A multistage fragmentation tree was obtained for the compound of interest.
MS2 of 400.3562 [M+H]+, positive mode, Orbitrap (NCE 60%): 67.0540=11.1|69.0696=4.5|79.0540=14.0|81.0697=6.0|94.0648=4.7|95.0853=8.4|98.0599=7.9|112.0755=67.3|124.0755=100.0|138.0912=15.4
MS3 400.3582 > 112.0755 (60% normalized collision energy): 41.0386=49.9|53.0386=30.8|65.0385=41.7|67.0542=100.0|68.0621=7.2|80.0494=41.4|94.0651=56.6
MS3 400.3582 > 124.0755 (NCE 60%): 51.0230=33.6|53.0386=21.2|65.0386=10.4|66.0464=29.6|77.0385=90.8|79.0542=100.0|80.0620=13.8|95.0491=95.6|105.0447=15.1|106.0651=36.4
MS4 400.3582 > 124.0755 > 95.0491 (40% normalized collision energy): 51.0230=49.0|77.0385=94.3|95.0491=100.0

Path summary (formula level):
C27H46NO+ -(C21H36)-> C6H10NO+
C27H46NO+ -(C20H36)-> C7H10NO+ -(CH3N)-> C6H7O+
Elemental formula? C27H45NO. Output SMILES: CC(C)CCCC(C)C1CCC2C3CCC4=CC(=NO)CCC4(C)C3CCC12C. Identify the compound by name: Olesoxime.
